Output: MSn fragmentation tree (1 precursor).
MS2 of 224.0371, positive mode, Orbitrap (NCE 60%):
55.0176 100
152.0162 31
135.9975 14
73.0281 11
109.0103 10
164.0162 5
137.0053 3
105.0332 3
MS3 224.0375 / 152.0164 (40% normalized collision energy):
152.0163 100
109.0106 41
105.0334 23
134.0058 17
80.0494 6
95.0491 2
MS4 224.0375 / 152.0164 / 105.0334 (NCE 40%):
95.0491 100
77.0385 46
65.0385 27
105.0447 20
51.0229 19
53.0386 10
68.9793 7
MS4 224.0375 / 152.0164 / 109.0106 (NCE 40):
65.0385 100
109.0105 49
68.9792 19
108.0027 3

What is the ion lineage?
C10H10NO3S+, minus C3H4O2 gives C7H6NOS+, minus HNS gives C7H5O+
C10H10NO3S+, minus C3H4O2 gives C7H6NOS+, minus CHNO gives C6H5S+
ADDUCT	[M+H]+
FORMULA	C10H9NO3S
SMILES	O=C(O)CCn1sc2ccccc2c1=O
